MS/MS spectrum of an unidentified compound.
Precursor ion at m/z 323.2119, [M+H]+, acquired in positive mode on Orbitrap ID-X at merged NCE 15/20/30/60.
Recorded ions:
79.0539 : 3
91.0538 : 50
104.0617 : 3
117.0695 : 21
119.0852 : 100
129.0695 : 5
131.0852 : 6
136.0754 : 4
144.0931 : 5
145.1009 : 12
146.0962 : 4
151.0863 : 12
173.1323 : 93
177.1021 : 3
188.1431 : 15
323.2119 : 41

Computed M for [M+H]+: 323.2119 - 1.0073 = 322.2046
5 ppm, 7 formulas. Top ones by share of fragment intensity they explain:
C21H26N2O +0.3 ppm, 100%
C13H28ClFN6 -0.6 ppm, 8%
C11H24F2N8O +1.6 ppm, 35%
C18H27FN2O2 -3.2 ppm, 100%
C19H31O2P -4.8 ppm, 89%
Result: C21H26N2O (+0.3 ppm, RDBE 10). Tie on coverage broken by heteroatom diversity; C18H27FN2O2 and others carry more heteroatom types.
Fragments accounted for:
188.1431 C13H18N+, loss of C8H9NO
173.1323 C13H17+, loss of C8H10N2O
145.1009 C11H13+, loss of C10H14N2O
144.0931 C11H12+, loss of C10H15N2O
131.0852 C10H11+, loss of C11H16N2O
129.0695 C10H9+, loss of C11H18N2O
119.0852 C9H11+, loss of C12H16N2O
117.0695 C9H9+, loss of C12H18N2O
91.0538 C7H7+, loss of C14H20N2O; benzyl/tropylium
Identification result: N'-[3-(4-ethylphenyl)-2,2-dimethylpropylidene]-2-phenylacetohydrazide (C21H26N2O) with SMILES CCc1ccc(CC(C)(C)C=NNC(=O)Cc2ccccc2)cc1.
